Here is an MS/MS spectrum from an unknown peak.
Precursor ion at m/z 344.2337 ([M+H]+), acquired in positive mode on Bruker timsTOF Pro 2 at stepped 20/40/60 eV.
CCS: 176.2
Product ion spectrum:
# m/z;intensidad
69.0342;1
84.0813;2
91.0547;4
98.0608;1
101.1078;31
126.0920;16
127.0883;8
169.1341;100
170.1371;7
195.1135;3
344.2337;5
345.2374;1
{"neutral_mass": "343.2260", "fragments": "169.1341 C9H17N2O+, 127.0883 C6H11N2O+, 126.0920 C7H12NO+, 101.1078 C5H13N2+, 91.0547 C7H7+", "formula": "C20H29N3O2", "smiles": "CCC(Cc1ccccc1)NC(=O)N1CCCN(C(=O)C2CC2)CC1", "name": "4-cyclopropanecarbonyl-N-(1-phenylbutan-2-yl)-1,4-diazepane-1-carboxamide"}
